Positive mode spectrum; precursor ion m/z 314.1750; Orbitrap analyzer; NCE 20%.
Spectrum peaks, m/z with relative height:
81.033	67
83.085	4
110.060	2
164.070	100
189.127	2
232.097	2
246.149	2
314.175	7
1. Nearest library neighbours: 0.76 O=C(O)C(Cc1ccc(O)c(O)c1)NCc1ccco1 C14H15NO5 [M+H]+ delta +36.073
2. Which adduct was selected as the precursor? [M+H]+
3. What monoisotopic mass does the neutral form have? 313.1678
4. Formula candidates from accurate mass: C19H23NO3 (-0.2 ppm), C17H25F2NS (+0.5 ppm), C9H21F2N7O3 (+1.1 ppm), C11H25ClFN5O2 (-1.1 ppm); 15 CHNOPSFCl formulas within 5 ppm
5. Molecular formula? C19H23NO3
6. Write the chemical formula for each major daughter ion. 164.070 C9H10NO2+, 83.085 C6H11+, 81.033 C5H5O+
7. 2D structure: O=C(COc1ccc(C2CCCCC2)cc1)NCc1ccco1
